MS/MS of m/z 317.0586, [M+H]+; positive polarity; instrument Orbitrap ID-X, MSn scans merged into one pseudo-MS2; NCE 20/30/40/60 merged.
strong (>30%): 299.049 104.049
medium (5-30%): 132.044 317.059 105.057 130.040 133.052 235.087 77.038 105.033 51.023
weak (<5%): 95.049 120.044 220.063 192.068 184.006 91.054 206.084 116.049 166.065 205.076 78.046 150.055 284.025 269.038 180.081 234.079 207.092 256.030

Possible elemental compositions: C15H12N2O4S (-1.4 ppm), C7H14ClFN6O3S (-2.3 ppm), C15H9F5O2 (-3.0 ppm), C8H15ClFN4O4P (+3.1 ppm), C10H15F3N2O2S2 (-4.4 ppm); 41 CHNOPSFCl formulas within 5 ppm. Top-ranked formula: C15H12N2O4S. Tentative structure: CN(C1=NS(=O)(=O)c2ccccc21)c1ccccc1C(=O)O. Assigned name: 2-[(1,1-dioxido-1,2-benzisothiazol-3-yl)(methyl)amino]benzoic acid.
